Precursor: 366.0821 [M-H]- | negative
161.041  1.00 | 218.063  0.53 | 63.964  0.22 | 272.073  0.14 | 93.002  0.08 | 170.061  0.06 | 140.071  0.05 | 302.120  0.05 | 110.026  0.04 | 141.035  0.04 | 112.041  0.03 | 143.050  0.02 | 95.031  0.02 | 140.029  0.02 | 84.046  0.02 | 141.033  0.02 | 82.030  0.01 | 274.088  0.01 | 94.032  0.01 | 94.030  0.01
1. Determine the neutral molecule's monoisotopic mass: 367.0890
2. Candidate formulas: C17H18FNO5S (+1.1 ppm), C19H15FN3O2P (+2.1 ppm), C12H19ClFN5O3S (+3.4 ppm), C13H14FN7O3S (+8.4 ppm); 119 CHNOPSFCl formulas within 10 ppm
3. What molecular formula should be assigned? C17H18FNO5S
4. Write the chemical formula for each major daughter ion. 302.120 C17H17FNO3-; 272.073 C15H11FNO3-; 218.063 C12H9FNO2-; 170.061 C11H8NO-; 161.041 C10H6FO-; 140.071 C7H10NO2-; 93.002 C2H5O2S-; 63.964 O2S-
5. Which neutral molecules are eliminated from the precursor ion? O2S (sulfur dioxide) to 302.120
6. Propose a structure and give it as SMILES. c1ccc(-c2ccc(C(=O)NCC3(O)CCS(=O)(=O)CC3)o2)c(F)c1
7. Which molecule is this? 5-(2-fluorophenyl)-N-[(4-hydroxy-1,1-dioxo-1lambda6-thian-4-yl)methyl]furan-2-carboxamide
8. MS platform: Bruker timsTOF Pro 2
9. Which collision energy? 40 eV
10. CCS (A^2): 188.9
